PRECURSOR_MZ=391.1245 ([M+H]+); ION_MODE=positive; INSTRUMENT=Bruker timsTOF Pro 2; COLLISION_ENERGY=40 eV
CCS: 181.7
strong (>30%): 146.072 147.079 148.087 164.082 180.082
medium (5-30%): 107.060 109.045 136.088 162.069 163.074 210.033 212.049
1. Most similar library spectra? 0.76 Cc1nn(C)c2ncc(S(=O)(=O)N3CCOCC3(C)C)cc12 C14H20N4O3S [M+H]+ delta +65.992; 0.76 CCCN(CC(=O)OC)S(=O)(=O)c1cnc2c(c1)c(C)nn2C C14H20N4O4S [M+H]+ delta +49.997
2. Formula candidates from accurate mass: C16H13F3N8O (+2.0 ppm), C18H19FN4O3S (+2.7 ppm), C24H20FO2P (-3.3 ppm), C13H28ClN2O5PS (+7.0 ppm); 156 CHNOPSFCl formulas within 10 ppm
3. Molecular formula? C18H19FN4O3S
4. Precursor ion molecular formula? C18H20FN4O3S+
5. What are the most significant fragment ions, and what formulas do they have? 210.033 C8H8N3O2S+; 180.082 C10H11FNO+; 148.087 C8H10N3+; 147.079 C10H11O+; 109.045 C7H6F+
6. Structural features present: sulfonamide, benzene ring, pyridine, morpholine, pyrazole, aryl fluoride
7. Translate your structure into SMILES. Cc1nn(C)c2ncc(S(=O)(=O)N3CCOCC3c3cccc(F)c3)cc12
